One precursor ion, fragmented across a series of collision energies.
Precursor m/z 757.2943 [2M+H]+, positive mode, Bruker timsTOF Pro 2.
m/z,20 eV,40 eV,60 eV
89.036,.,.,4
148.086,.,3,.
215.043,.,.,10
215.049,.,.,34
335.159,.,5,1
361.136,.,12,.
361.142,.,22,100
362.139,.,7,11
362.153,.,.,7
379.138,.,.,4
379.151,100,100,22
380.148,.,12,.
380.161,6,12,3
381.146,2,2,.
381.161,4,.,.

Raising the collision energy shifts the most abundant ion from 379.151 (C19H19N6O3+) to 361.142 (C19H17N6O2+).
{"fragments": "379.151 C19H19N6O3+, 361.142 C19H17N6O2+", "formula": "C19H18N6O3", "smiles": "O=C(O)c1cc(C(=O)N2CCN(c3ncccn3)CC2)n(-c2ccccc2)n1"}
